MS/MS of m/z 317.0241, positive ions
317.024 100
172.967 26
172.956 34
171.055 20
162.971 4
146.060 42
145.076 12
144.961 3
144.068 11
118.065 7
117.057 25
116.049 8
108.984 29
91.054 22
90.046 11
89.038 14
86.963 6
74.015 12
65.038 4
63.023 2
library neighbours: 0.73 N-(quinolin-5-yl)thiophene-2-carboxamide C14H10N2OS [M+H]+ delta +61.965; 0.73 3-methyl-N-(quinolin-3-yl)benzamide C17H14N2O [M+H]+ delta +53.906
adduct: [M+H]+
formula: C16H10Cl2N2O
fragments: 172.956 C7H3Cl2O+, 171.055 C10H7N2O+, 108.984 C6H2Cl+
groups: amide, benzene ring, pyridine, aryl chloride
smiles: O=C(Nc1cnc2ccccc2c1)c1ccc(Cl)c(Cl)c1
instrument: Orbitrap ID-X, MSn scans merged into one pseudo-MS2
collision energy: stepped or merged NCE 20/40/60
